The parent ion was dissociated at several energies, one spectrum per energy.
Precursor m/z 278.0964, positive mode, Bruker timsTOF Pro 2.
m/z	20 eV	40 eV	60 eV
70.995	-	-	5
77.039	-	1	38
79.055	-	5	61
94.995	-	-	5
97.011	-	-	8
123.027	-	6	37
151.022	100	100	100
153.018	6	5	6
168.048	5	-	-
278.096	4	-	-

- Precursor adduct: [M+H]+
- What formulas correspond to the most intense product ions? 151.022 C8H7OS+; 123.027 C7H7S+
- Write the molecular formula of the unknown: C13H15N3O2S
- SMILES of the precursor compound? Cc1noc(CCNC(=O)c2cc3c(s2)CCC3)n1
